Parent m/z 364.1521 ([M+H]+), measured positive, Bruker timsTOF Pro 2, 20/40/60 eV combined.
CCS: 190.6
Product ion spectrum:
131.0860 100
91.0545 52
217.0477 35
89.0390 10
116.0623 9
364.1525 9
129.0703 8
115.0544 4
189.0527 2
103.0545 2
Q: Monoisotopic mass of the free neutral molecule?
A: 363.1446
Q: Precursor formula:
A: C20H21F3NO2+
Q: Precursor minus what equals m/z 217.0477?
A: C10H13N
Q: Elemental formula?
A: C20H20F3NO2
Q: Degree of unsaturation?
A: 10
Q: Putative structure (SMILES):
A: FC(F)(F)COCc1ccc(C(=O)NC(c2ccccc2)C2CC2)cc1
Q: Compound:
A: N-[cyclopropyl(phenyl)methyl]-4-[(2,2,2-trifluoroethoxy)methyl]benzamide
